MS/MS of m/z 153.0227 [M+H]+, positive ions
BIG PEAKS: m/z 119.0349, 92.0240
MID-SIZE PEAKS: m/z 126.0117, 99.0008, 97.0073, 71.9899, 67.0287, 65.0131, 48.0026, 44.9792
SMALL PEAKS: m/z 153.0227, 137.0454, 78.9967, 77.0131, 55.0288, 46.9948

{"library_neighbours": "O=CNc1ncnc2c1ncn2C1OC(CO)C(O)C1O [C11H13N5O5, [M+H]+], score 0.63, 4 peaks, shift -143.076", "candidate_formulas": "C4H6ClFN2O (+1.0 ppm), C5H4N4S (-1.6 ppm), C3H6FN2O2P (+2.2 ppm), C6H10Cl2 (-3.5 ppm)", "formula": "C5H4N4S", "neutral_losses": "H2S (hydrogen sulfide) to 119.0349", "name": "mercaptopurine", "smiles": "n1c[nH]c2c(S)ncnc12", "instrument": "Orbitrap ID-X", "collision_energy": "NCE 60"}
